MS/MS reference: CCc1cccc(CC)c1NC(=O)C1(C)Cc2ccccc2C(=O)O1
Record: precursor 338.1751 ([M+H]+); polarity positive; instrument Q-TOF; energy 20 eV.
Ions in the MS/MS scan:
strong (>30%): 145.0654 [C10H9O+] 338.1754 [C21H24NO3+]
medium (5-30%): 150.1285 [C10H16N+] 161.0605 [C10H9O2+] 176.1076 [C11H14NO+] 189.0552 [C11H9O3+] 320.1648 [C21H22NO2+]
weak (<5%): 158.0971 [C11H12N+] 163.0758 [C10H11O2+]
CCS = 175.9
